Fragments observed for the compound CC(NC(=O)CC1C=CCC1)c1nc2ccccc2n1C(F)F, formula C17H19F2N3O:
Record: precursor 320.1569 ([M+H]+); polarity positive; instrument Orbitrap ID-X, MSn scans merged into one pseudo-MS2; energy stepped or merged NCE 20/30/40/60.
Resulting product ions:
strong (>30%): 145.0760 [C9H9N2+] 119.0603 [C7H7N2+] 65.0386 [C5H5+] 195.0727 [C10H9F2N2+] 92.0495 [C6H6N+]
medium (5-30%): 169.0571 [C8H7F2N2+]
weak (<5%): 67.0539 [C5H7+]
